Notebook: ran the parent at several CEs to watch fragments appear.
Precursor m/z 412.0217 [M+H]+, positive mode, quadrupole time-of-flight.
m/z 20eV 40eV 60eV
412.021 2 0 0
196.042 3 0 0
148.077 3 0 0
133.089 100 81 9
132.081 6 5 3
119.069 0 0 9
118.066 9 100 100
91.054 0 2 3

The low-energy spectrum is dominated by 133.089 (C9H11N+), the high-energy spectrum by 118.066 (C8H8N+).
Question: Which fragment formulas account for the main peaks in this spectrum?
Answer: 133.089 C9H11N+; 118.066 C8H8N+
Question: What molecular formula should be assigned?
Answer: C17H18BrNO4S
Question: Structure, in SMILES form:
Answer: COc1cc(S(=O)(=O)N2c3ccccc3CC2C)c(OC)cc1Br
